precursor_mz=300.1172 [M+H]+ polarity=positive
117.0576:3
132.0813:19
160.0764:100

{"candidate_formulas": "C16H17N3OS (+2.3 ppm), C14H19FNO3P (+4.2 ppm), C11H23FNO3PS (-7.0 ppm), C9H14FN9S (+7.5 ppm), C12H23ClFNO2S (-7.6 ppm); 33 CHNOPSFCl formulas within 10 ppm", "formula": "C16H17N3OS", "fragments": "160.0764 C10H10NO+, 132.0813 C9H10N+, 117.0576 C8H7N+", "smiles": "O=C(Nc1nc(C2CC2)cs1)c1ccc2c(c1)CCCN2", "instrument": "Bruker timsTOF Pro 2", "collision_energy": "40 eV", "ccs": "174.9"}
